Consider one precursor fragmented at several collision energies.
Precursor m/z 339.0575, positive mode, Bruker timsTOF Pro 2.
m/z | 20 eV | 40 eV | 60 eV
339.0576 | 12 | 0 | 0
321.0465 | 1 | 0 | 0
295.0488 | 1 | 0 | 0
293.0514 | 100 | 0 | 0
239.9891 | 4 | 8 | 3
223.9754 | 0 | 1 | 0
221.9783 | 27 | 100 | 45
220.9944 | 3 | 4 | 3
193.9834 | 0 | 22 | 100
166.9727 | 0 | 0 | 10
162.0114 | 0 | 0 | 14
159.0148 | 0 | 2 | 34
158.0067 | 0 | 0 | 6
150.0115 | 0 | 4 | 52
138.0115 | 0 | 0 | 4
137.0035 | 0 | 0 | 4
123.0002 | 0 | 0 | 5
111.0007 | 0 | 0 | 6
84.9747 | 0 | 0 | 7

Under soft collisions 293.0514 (C14H14ClN2OS+) leads; under hard collisions 193.9834 (C9H5ClNS+) leads.
1. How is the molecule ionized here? [M+H]+
2. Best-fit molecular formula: C15H15ClN2O3S
3. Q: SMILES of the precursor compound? CCC(C)(NC(=O)c1csc(-c2ccccc2Cl)n1)C(=O)O
4. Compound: 2-{[2-(2-chlorophenyl)-1,3-thiazol-4-yl]formamido}-2-methylbutanoic acid
